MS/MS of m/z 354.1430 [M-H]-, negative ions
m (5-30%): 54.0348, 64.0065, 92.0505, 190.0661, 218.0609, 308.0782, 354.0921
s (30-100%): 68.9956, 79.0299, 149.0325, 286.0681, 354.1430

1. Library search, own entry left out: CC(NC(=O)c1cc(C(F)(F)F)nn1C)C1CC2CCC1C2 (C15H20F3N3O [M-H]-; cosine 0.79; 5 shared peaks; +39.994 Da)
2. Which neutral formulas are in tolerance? C15H17N9O2 (-0.7 ppm), C12H21ClF3N7 (+1.0 ppm), C17H20F3N3O2 (-1.4 ppm), C14H21N5O6 (+3.1 ppm), C12H18FN9O3 (-3.9 ppm); 31 CHNOPSFCl formulas within 5 ppm
3. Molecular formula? C17H20F3N3O2
4. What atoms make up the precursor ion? C17H19F3N3O2-
5. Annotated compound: N-(5-tert-butyl-2-methoxyphenyl)-1-methyl-3-(trifluoromethyl)-1H-pyrazole-5-carboxamide
6. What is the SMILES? COc1ccc(C(C)(C)C)cc1NC(=O)c1cc(C(F)(F)F)nn1C
7. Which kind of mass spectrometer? Orbitrap ID-X, MSn scans merged into one pseudo-MS2
8. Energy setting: merged NCE 20/40/45/60
